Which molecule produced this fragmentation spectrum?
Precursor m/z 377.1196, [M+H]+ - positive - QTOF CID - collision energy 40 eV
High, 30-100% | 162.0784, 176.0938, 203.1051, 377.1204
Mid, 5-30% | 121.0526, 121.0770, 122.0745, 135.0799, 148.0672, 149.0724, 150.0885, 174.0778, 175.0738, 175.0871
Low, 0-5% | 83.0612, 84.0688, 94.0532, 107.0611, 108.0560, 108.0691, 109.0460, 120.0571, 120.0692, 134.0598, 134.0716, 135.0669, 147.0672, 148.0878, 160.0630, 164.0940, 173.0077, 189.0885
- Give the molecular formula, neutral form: C16H17FN6O2S
- Which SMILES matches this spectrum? Cc1cc(F)ccc1S(=O)(=O)N1CCN(c2ccc3nncn3n2)CC1
